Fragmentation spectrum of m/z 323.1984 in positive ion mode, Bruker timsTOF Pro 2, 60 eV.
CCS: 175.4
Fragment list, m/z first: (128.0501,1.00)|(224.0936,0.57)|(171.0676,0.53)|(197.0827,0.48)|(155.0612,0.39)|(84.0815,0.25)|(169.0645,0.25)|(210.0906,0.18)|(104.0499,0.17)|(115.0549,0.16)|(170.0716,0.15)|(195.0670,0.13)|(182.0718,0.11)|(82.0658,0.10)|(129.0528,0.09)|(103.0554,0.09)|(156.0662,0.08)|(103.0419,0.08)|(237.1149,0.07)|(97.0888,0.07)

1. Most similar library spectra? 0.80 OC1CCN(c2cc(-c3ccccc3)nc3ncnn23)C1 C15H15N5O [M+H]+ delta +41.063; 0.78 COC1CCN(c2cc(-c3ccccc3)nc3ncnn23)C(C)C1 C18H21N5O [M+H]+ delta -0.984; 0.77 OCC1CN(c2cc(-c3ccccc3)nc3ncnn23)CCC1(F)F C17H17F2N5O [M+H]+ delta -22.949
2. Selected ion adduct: [M+H]+
3. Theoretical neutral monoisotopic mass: 322.1906
4. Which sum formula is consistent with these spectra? C18H22N6
5. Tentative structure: CN(C)CC1CCCN1c1cc(-c2ccccc2)nc2ncnn12
